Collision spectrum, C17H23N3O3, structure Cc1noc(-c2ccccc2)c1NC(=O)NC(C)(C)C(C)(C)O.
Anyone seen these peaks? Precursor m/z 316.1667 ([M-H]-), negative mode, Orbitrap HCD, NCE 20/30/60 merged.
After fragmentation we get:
41.9981,16.3;
131.0371,28.3;
132.0450,8.9;
142.0867,100.0;
173.0713,8.5;
275.1396,5.5;
316.1662,8.5
